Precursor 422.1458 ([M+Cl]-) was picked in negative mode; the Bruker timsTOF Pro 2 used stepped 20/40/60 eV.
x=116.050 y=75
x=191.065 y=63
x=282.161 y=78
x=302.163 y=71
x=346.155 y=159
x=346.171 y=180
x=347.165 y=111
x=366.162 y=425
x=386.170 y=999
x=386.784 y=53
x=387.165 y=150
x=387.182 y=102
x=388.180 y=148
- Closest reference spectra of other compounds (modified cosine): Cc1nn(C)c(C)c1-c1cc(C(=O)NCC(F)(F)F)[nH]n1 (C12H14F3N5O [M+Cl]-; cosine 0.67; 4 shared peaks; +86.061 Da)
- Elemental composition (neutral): C18H24F3N3O3
- Total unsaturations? 7
- Enter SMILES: C(=O)(O)C1CC12CCCN(C(=O)C(C)c1c(C)nn(CC(F)(F)F)c1C)C2
